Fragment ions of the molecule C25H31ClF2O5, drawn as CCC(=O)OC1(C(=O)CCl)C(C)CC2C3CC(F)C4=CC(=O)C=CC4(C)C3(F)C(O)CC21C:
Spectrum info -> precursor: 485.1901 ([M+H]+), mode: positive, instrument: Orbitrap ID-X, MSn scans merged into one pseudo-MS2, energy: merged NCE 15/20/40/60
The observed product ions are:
353.1319 / 26% <C19H23ClFO3+>, 279.1386 / 33% <C16H20FO3+>, 276.1515 / 20% <C17H21FO2+>, 275.1436 / 49%, 261.1276 / 100%, 246.1044 / 38%, 245.0966 / 19%, 231.0810 / 32%, 203.0860 / 20%, 171.0806 / 22%, 159.0807 / 19% <C11H11O+>, 135.0804 / 18% <C9H11O+>, 133.1010 / 19% <C10H13+>, 128.0621 / 19%, 121.0648 / 98% <C8H9O+>, 91.0541 / 22% <C7H7+>
